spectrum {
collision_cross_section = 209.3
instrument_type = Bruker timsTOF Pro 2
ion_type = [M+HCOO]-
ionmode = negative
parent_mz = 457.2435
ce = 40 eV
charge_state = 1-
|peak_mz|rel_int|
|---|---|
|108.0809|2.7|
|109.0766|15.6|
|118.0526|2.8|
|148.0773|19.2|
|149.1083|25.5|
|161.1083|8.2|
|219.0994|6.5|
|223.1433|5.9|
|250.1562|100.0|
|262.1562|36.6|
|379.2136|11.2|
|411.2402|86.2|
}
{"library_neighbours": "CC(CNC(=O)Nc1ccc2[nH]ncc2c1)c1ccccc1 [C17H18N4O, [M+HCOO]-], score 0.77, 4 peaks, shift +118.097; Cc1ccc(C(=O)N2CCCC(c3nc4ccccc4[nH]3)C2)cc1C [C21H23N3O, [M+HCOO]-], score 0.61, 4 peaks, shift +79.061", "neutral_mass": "412.2474", "formula": "C23H32N4O3", "fragments": "411.2402 C23H31N4O3-, 379.2136 C22H27N4O2-, 262.1562 C14H20N3O2-, 250.1562 C13H20N3O2-, 161.1083 C10H13N2-, 149.1083 C9H13N2-, 148.0773 C9H10NO-, 109.0766 C6H9N2-", "smiles": "COCCN1C(=O)CC(CNC(=O)c2cc(C)cc(C)c2)C1c1cnn(C(C)C)c1"}
